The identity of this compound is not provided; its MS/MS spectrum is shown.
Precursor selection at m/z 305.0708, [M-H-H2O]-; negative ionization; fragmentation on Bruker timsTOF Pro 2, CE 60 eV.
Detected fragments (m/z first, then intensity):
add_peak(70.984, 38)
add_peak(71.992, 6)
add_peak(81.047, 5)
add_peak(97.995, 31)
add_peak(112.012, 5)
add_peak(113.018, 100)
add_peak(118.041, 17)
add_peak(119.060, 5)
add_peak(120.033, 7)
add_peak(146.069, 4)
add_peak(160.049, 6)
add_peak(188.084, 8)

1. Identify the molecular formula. C15H17ClN2O4
2. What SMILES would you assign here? O=C(CN1CCCCCC1=O)Nc1ccc(C(=O)O)c(Cl)c1
